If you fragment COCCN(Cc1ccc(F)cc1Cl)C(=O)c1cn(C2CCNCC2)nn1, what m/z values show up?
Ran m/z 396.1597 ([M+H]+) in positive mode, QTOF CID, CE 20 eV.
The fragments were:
strong (>30%): 396.1608 [C18H24ClFN5O2+] 353.1312 313.0874 [C13H15ClFN4O2+] 84.0814 [C5H10N+]
medium (5-30%): 281.0856 143.0071 [C7H5ClF+]
Ion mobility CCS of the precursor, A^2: 195.5
